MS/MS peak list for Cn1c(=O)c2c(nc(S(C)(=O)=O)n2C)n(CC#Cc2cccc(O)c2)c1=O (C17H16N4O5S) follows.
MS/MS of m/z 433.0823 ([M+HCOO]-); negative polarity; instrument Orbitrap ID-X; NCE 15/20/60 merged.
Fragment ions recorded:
{43.0077[2] 44.9980[2] 122.0360[2] 136.0516[5] 177.0416[4](C7H5N4O2-) 178.0495[12](C7H6N4O2-) 179.0573[49](C7H7N4O2-) 193.0728[19](C8H9N4O2-) 200.0133[9] 257.0345[15](C8H9N4O4S-) 323.1138[46] 387.0752[100](C17H15N4O5S-)}
